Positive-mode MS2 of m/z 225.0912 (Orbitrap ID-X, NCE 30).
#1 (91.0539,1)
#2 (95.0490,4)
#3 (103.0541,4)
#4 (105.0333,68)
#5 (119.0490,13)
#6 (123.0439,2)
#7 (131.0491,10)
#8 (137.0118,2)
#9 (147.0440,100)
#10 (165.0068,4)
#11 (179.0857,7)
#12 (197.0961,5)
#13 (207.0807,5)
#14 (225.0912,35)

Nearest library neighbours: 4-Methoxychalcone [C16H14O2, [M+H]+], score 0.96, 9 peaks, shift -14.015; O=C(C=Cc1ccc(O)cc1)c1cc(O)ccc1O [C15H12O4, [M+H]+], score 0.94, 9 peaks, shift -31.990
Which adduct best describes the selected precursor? [M+H]+
Which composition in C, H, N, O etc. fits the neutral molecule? C15H12O2
What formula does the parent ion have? C15H13O2+
MS2 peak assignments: 207.0807 C15H11O+; 197.0961 C14H13O+; 179.0857 C14H11+; 147.0440 C9H7O2+; 131.0491 C9H7O+; 119.0490 C8H7O+; 105.0333 C7H5O+; 103.0541 C8H7+
Class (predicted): Chalcones and dihydrochalcones
Best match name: 4-Hydroxychalcone
SMILES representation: O=C(C=Cc1ccc(O)cc1)c1ccccc1
